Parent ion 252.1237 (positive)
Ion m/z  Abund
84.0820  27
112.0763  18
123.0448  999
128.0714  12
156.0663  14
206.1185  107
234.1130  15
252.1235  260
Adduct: [M+H]+
Formula: C13H17NO4
Fragments: 206.1185 C12H16NO2+; 123.0448 C7H7O2+
Smiles: Cc1cc(C)c(C(=O)N2CCC(C)(C(=O)O)C2)o1
Instrument: Bruker timsTOF Pro 2
Collision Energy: 20 eV
Ccs: 155.2
